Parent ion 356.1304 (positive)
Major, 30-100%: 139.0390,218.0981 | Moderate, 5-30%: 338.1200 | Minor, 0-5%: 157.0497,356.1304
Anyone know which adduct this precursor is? [M+H]+. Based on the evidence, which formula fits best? C20H18FNO4. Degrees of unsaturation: 12. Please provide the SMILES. c1(NC(=O)C2=C(C(=O)O)CCC2)ccc(-c2cccc(OC)c2)cc1F. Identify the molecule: Vidofludimus. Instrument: Orbitrap ID-X. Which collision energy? 15% (normalized).
